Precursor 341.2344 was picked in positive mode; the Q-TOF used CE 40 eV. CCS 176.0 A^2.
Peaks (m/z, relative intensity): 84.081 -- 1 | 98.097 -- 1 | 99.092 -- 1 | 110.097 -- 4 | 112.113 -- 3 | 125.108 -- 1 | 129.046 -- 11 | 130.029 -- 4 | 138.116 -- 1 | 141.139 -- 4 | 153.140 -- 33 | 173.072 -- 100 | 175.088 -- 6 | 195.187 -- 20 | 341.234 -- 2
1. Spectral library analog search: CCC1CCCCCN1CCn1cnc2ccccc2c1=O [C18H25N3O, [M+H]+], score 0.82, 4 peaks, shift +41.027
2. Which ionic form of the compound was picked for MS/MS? [M+H]+
3. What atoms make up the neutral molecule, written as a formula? C20H28N4O
4. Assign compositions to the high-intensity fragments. 195.187 C12H23N2+; 173.072 C10H9N2O+; 153.140 C9H17N2+
5. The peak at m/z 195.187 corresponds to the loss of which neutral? C8H6N2O
6. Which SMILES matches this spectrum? CC1CN(CCn2cnc3ccccc3c2=O)CCN(C2CCC2)C1
